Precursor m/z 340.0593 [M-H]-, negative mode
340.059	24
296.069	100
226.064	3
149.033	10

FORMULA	C11H14F3N3O4S
PRECURSOR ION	C11H13F3N3O4S-
FRAGMENTS	296.069 C10H13F3N3O2S-, 149.033 C5H4F3N2-
NAME	1-{[1-methyl-5-(trifluoromethyl)-1H-pyrazol-4-yl]sulfonyl}piperidine-3-carboxylic acid
SMILES	Cn1ncc(S(=O)(=O)N2CCCC(C(=O)O)C2)c1C(F)(F)F
INSTRUMENT	Bruker timsTOF Pro 2
COLLISION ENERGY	20 eV
CCS	161.1
